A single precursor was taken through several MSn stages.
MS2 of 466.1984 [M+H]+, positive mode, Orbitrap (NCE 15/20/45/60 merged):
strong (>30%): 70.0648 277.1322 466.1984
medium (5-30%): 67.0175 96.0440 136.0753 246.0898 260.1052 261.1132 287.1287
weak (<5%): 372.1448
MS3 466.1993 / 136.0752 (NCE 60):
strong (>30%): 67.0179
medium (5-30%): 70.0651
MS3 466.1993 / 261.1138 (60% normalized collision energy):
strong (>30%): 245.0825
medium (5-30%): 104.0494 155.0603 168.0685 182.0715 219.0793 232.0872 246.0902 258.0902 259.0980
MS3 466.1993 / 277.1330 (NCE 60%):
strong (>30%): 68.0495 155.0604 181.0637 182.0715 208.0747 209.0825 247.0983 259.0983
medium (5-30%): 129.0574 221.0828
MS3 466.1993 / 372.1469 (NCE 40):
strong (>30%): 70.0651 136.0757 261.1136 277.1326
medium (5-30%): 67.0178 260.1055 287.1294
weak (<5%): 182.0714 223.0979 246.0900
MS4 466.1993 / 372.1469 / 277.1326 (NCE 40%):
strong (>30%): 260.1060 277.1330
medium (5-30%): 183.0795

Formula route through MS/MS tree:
C26H24N7O2+, minus C18H14N6O gives C8H10NO+
C26H24N7O2+, minus C10H11N3O2 gives C16H13N4+
C26H24N7O2+, minus C5H6N2 gives C21H18N5O2+
FORMULA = C26H23N7O2
SMILES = CC#CC(=O)N1CCCC1c1nc(-c2ccc(C(=O)Nc3ccccn3)cc2)c2c(N)nccn12
NAME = Acalabrutinib
